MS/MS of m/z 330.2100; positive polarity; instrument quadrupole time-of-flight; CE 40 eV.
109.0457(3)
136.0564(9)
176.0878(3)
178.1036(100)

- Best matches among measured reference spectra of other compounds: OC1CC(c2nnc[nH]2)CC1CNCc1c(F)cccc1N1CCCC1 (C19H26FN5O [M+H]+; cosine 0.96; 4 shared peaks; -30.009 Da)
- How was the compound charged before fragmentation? [M+H]+
- Candidate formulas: C17H31NO3S (+0.8 ppm), C12H26F3N5O2 (-3.5 ppm), C18H24FN5 (+3.5 ppm); 14 CHNOPSFCl formulas within 10 ppm
- Molecular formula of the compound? C18H24FN5
- Which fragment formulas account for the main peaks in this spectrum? 178.1036 C11H13FN+, 136.0564 C8H7FN+
- Please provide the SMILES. Fc1cccc(N2CCCC2)c1CN1CCCC(c2nnc[nH]2)C1
